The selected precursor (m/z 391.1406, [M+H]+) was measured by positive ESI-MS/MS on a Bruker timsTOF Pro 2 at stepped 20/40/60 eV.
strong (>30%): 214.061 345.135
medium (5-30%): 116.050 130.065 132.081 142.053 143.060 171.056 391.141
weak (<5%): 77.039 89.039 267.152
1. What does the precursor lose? CH2O2 (formic acid (or H2O + CO)) to 345.135
2. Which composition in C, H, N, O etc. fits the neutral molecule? C21H18N4O4
3. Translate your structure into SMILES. C(=O)(c1cc(C(N)=O)n(-c2ccccc2)n1)N1Cc2ccccc2CC1C(=O)O
